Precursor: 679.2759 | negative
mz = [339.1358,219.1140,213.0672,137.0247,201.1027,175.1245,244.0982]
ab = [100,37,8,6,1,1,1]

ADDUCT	[2M-H]-
FORMULA	C19H20N2O4
PRECURSOR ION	C38H39N4O8-
GROUPS	carboxylic acid; amide; benzene ring; pyridine
SMILES	O=C(NC1CCC(C(=O)O)CC1)c1ccccc1Oc1cccnc1
INSTRUMENT	Bruker timsTOF Pro 2
COLLISION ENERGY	stepped 20/40/60 eV
CCS	254.4
